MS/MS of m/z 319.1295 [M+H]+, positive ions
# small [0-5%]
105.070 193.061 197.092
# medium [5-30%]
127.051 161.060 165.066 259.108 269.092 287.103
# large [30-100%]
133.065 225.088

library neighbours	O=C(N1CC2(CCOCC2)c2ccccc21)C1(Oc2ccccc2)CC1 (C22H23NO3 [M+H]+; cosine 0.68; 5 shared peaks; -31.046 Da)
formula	C16H18N2O5
precursor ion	C16H19N2O5+
smiles	COC(=O)C(C)(COc1ccccc1)NC(=O)c1cc(C)no1
instrument	Bruker timsTOF Pro 2
collision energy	20 eV
ccs	174.9
